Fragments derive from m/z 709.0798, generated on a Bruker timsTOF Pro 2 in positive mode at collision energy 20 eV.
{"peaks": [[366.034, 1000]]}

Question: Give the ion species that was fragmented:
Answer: [2M+Na]+
Question: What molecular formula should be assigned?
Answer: C16H13N3O2S2
